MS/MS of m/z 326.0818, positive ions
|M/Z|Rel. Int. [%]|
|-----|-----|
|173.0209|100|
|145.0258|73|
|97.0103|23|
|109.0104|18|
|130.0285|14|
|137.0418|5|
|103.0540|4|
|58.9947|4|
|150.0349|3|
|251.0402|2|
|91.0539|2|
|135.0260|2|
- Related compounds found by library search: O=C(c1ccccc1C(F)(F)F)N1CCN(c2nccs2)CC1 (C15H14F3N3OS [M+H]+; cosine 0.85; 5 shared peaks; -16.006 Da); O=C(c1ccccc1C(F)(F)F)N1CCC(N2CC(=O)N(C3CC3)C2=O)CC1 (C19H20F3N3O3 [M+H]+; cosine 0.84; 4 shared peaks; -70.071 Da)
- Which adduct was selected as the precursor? [M+H]+
- What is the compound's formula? C16H14F3NOS
- Interpreted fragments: 173.0209 C8H4F3O+, 145.0258 C7H4F3+, 137.0418 C8H9S+, 130.0285 C8H4NO+, 109.0104 C6H5S+, 97.0103 C5H5S+
- Does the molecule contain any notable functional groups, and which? amide; benzene ring; thiophene; trifluoromethyl
- Assigned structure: O=C(NCC1(c2cccs2)CC1)c1ccccc1C(F)(F)F
- Instrument: Orbitrap ID-X
- Collision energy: NCE 60
